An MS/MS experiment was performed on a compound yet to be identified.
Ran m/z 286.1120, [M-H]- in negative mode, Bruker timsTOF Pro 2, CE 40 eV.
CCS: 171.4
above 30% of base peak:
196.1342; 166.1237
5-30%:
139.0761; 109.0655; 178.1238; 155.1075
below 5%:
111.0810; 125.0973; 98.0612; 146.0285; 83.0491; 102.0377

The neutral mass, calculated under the [M-H]- assumption, is 286.1120 + 1.0073 = 287.1193 Da.
29 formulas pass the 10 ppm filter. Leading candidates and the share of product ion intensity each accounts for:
C13H21NO4S +0.5 ppm, 99%
C12H19FN3O2P -2.1 ppm, 99%
C9H20F2N3O3P -6.1 ppm, 99%
Tie-break: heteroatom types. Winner C13H21NO4S (+0.5 ppm, RDBE 4); runner-up C12H19FN3O2P needs more element kinds.
The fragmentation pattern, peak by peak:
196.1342 C11H18NO2-, loss of C2H2O2S
178.1238 C11H16NO-, loss of C2H4O3S
166.1237 C10H16NO-, loss of C3H4O3S
139.0761 C8H11O2-, loss of C5H9NO2S
125.0973 C8H13O-, loss of C5H7NO3S
111.0810 C7H11O-, loss of C6H9NO3S
109.0655 C7H9O-, loss of C6H11NO3S
Fragment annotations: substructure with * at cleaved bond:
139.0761 *C(=O)CCC1CCCCO1
111.0810 *CCC1CCCCO1
So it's O=C(O)C1(NC(=O)CCC2CCCCO2)CCSC1, which fits C13H21NO4S.
